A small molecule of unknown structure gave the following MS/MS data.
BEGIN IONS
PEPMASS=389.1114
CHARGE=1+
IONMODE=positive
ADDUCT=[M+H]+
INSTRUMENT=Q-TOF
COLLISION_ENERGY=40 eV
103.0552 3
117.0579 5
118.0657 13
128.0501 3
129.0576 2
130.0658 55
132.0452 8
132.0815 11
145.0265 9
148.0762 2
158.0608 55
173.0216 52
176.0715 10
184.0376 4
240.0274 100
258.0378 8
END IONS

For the [M+H]+ case the neutral comes to 389.1114 - 1.0073 = 388.1041 Da.
formula_candidates=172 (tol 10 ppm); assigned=C20H15F3N2O3; error=+1.7 ppm; rdbe=13
Product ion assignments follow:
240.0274 C11H5F3NO2+, loss of C9H11NO
184.0376 C9H5F3N+, loss of C11H11NO3
145.0265 C7H4F3+, loss of C13H12N2O3
Bond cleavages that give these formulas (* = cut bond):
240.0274 *C(=O)c1cc(-c2ccccc2C(F)(F)F)on1
145.0265 *c1ccccc1C(F)(F)F
Best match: O=C(c1cc(-c2ccccc2C(F)(F)F)on1)N1CC(CO)c2ccccc21 [C20H15F3N2O3]
